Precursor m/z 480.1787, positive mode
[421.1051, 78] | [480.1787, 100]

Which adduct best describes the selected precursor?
[M+H]+
Elemental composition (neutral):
C23H25ClF3N5O
Give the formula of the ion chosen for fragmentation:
C23H26ClF3N5O+
Molecular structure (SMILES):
CC(C)NC(=O)N1CCC(N=C2Nc3cc(F)ccc3N(CC(F)F)c3ccc(Cl)cc32)C1
Compound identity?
NVS-PAK1-1
MS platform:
Orbitrap ID-X
Which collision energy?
20% (normalized)
